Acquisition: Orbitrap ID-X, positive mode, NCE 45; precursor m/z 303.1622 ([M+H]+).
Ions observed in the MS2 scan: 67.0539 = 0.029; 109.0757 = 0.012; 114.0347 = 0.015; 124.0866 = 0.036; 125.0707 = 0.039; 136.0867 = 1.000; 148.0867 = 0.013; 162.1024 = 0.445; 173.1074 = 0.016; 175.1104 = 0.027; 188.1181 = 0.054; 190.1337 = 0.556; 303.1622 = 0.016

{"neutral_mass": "302.1543", "precursor_ion": "C16H20FN4O+", "formula": "C16H19FN4O", "rdbe": "9", "groups": "pyridine; pyrrolidine; pyrimidine; aryl fluoride", "smiles": "n1c(C)cc(C)nc1N1CCC(COc2ccc(F)cn2)C1", "name": "2-(3-{[(5-fluoropyridin-2-yl)oxy]methyl}pyrrolidin-1-yl)-4,6-dimethylpyrimidine"}
